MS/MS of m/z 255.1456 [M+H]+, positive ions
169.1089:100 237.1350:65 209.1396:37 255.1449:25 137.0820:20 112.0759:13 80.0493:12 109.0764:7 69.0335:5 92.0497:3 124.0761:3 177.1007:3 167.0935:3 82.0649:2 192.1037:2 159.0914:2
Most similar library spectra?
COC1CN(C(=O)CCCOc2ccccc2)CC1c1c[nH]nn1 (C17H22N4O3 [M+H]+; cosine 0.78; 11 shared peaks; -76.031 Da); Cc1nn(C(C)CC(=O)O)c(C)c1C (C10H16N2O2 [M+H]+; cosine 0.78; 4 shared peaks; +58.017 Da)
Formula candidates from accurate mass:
C11H18N4O3 (+1.7 ppm), C9H20F2N4S (+2.6 ppm), C9H23N2O4P (-4.8 ppm), C6H19ClN8O (+5.1 ppm), C10H22O7 (+7.0 ppm); 10 CHNOPSFCl formulas within 10 ppm
MolecularFormula:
C11H18N4O3
Losses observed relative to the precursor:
H2O (water) to 237.1350
Putative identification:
2-hydroxy-1-[(3S,4S)-3-methoxy-4-(1H-1,2,3-triazol-4-yl)pyrrolidin-1-yl]-2-methylpropan-1-one
SMILES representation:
COC1CN(C(=O)C(C)(C)O)CC1c1c[nH]nn1
Instrument:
Bruker timsTOF Pro 2
Which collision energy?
20 eV
CCS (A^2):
154.7
